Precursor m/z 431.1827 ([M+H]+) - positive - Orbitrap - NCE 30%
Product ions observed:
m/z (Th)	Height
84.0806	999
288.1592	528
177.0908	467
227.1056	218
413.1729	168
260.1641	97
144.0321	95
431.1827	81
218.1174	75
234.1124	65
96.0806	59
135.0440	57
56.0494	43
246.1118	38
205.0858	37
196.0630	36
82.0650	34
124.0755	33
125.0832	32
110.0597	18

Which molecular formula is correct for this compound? C22H27ClN4O3. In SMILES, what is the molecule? CN(c1ncc(Cl)cn1)C1CCN(C(=O)COc2cccc3c2OC(C)(C)C3)CC1.
